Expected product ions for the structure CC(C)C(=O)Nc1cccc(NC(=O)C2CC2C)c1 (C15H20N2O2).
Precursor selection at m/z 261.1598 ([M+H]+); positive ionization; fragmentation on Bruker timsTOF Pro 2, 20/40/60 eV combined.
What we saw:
m=83.050 h=96
m=92.050 h=202
m=109.077 h=611
m=110.061 h=55
m=135.056 h=82
m=162.092 h=26
m=179.119 h=594
m=191.118 h=454
m=201.102 h=27
m=205.098 h=202
m=243.150 h=232
m=261.160 h=1000
